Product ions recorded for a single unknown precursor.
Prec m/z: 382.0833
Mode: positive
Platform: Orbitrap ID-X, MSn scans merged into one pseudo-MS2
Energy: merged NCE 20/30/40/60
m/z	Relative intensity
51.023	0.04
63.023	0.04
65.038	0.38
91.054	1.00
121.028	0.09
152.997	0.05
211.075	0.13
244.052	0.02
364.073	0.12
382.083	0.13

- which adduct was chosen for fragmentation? [M+H]+
- neutral_monoisotopic_mass: 381.0768
- What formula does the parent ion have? C21H17ClNO4+
- What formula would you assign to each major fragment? 364.073 C21H15ClNO3+, 211.075 C14H11O2+, 121.028 C7H5O2+, 91.054 C7H7+, 65.038 C5H5+, 63.023 C5H3+
- Calculated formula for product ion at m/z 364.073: C21H15ClNO3+
- Determine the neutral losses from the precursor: H2O (water) to 364.073
- Structurally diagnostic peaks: 91.054 = benzyl/tropylium
- Empirical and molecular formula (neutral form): C21H16ClNO4
- From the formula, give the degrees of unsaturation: 14
- Functional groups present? carboxylic acid; amide; benzene ring; aryl chloride
- Propose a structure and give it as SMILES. O=C(Nc1ccc(Cl)c(C(=O)O)c1)c1ccc(OCc2ccccc2)cc1
